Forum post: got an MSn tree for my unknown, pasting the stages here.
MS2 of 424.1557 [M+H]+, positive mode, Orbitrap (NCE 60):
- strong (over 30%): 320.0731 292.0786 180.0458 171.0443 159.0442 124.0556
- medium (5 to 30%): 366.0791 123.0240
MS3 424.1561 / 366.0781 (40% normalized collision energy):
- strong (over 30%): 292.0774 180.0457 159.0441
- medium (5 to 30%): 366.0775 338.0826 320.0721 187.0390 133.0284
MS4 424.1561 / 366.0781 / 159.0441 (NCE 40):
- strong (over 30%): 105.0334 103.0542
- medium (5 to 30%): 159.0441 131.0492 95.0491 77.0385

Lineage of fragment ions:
C24H23FNO5+, minus C4H10 gives C20H13FNO5+
Q: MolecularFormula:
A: C24H22FNO5
Q: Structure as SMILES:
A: CCOc1c2c(c(OCC)c3ccccc13)C(=O)N(c1ccc(CC(=O)O)c(F)c1)C2
